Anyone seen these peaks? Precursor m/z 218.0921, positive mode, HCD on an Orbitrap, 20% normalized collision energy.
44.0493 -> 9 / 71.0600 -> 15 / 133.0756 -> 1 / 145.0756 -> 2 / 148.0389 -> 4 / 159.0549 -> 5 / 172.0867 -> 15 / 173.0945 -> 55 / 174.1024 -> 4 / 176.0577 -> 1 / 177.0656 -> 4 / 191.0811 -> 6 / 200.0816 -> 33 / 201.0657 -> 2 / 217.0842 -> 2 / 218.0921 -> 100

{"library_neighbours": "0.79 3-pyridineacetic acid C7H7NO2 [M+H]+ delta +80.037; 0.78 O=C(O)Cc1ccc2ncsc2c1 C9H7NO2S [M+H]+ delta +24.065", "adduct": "[M+H]+", "candidate_formulas": "C11H11N3O2 (-1.4 ppm), C8H15ClF3N (+1.4 ppm), C6H12ClN7 (+2.5 ppm), C6H11F4N3O (+4.6 ppm)", "formula": "C11H11N3O2", "fragments": "200.0816 C11H10N3O+; 174.1024 C10H12N3+; 173.0945 C10H11N3+; 172.0867 C10H10N3+", "neutral_losses": "H2O (water) to 200.0816; CO2 (carbon dioxide) to 174.1024; CH2O2 (formic acid (or H2O + CO)) to 172.0867", "rdbe": "8", "groups": "carboxylic acid; aniline nitrogen; benzene ring; pyrazole", "smiles": "Cn1cc(Nc2cccc(C(=O)O)c2)cn1"}
